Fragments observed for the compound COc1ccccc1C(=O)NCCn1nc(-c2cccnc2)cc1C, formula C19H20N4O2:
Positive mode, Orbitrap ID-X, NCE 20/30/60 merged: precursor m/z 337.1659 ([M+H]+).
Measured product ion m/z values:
|Mass|height|
|:-:|:-:|
|77.0383|4|
|79.0539|5|
|95.0488|7|
|105.0444|3|
|107.0489|9|
|117.0569|3|
|134.0598|22|
|135.0438|100|
|160.0869|9|
|163.0627|5|
|178.0863|85|
|186.1026|3|
|337.1659|49|
